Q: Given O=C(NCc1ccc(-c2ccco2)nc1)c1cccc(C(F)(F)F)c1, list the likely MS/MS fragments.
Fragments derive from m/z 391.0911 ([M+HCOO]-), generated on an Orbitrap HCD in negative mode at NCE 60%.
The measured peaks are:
m/z	norm. int.	label
199.0504	6	C11H7N2O2-
189.0161	5
171.0558	2	C10H7N2O-
145.0264	100	C7H4F3-
144.0449	21	C9H6NO-
44.9977	21
41.9981	3	CNO-
